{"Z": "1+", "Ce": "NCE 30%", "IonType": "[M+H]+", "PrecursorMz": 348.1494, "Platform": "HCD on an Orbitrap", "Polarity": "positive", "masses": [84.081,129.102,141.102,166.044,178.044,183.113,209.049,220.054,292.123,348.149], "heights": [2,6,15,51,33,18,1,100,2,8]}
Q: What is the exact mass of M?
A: 347.1416
Q: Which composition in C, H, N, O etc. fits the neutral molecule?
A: C16H21N5O2S
Q: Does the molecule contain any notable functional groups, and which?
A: amide, piperazine, thiophene, pyrimidine
Q: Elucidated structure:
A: CC(=O)N1CCN(C(=O)CCNc2ncnc3scc(C)c23)CC1
